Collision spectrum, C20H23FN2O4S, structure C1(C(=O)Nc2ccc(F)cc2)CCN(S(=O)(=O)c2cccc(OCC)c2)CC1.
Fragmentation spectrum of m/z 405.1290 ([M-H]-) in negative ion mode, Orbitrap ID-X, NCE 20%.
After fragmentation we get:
45.0157 3
110.0406 6 C6H5FN-
185.0270 22 C8H9O3S-
200.0379 59 C8H10NO3S-
294.0802 4 C14H16NO4S-
405.1288 100 C20H22FN2O4S-
